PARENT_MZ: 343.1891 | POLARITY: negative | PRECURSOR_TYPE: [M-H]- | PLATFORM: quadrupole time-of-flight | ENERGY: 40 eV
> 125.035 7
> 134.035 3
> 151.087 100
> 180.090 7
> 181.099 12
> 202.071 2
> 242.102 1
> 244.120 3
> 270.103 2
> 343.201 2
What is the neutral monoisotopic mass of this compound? 344.1961
What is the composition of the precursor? C17H23N6O2-
What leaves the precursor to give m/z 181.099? C8H10N4
Anyone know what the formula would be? C17H24N6O2
Anyone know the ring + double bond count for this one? 9
Which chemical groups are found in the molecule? amide
Structure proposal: CCCCn1nc(C(=O)NCc2nnc3n2CCCCC3)ccc1=O
